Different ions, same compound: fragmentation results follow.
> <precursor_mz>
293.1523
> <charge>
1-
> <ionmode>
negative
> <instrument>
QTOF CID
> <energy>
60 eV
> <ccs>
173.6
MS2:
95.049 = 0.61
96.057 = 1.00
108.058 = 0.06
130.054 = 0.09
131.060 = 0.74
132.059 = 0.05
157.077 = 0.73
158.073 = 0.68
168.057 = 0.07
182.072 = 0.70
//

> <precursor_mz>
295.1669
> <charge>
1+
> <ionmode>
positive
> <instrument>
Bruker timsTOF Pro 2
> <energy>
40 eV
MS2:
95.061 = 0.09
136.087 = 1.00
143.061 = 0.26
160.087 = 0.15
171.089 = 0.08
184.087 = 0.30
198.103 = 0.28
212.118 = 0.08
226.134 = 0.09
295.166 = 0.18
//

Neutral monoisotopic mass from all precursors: 294.1596 from 293.1523 as [M-H]-; 294.1596 from 295.1669 as [M+H]+.
{"formula": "C16H18N6", "fragments": "from the [M+H]+ precursor, 198.103 C12H12N3+; 184.087 C11H10N3+; 160.087 C9H10N3+; 143.061 C9H7N2+; 136.087 C7H10N3+", "smiles": "Cc1nc2n(n1)CC(Nc1nc3ccccc3nc1C)CC2"}
